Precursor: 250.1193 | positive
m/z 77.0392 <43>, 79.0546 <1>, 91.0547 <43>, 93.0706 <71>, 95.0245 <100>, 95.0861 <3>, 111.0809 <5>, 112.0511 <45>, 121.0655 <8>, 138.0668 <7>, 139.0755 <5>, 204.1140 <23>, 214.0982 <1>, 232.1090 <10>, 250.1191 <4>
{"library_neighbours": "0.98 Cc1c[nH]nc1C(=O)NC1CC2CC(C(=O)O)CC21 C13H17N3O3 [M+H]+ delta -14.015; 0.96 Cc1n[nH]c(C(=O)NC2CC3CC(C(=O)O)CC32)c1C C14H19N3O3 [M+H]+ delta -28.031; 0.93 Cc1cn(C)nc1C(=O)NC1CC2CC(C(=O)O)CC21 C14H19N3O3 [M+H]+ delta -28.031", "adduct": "[M+H]+", "candidate_formulas": "C12H15N3O3 (+2.7 ppm), C10H17F2N3S (+3.6 ppm), C7H15F4N3O2 (+8.0 ppm); 10 CHNOPSFCl formulas within 10 ppm", "formula": "C12H15N3O3", "fragments": "232.1090 C12H14N3O2+; 204.1140 C11H14N3O+; 121.0655 C8H9O+; 112.0511 C4H6N3O+; 95.0245 C4H3N2O+; 93.0706 C7H9+; 91.0547 C7H7+; 77.0392 C6H5+", "smiles": "O=C(NC1CC2CC(C(=O)O)CC21)c1ccn[nH]1", "name": "rac-(1R,5R,6S)-6-(1H-pyrazole-5-amido)bicyclo[3.2.0]heptane-3-carboxylic acid", "instrument": "Bruker timsTOF Pro 2", "collision_energy": "stepped 20/40/60 eV", "ccs": "159.6"}
